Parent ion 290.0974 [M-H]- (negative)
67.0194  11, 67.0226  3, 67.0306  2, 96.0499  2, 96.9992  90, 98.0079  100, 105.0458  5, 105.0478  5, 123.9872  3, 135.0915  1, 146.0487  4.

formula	C14H17N3O2S
precursor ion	C14H16N3O2S-
fragments	146.0487 C8H6N2O-, 105.0458 C6H5N2-, 98.0079 C4H4NS-, 96.9992 C4H3NS-, 67.0194 C4H3O-
smiles	Cc1c(C2OCCC2C(=O)Nc2ccsc2)cnn1C
name	(2S,3S)-2-(1,5-dimethyl-1H-pyrazol-4-yl)-N-(thiophen-3-yl)oxolane-3-carboxamide
instrument	Bruker timsTOF Pro 2
collision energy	60 eV
ccs	169.8
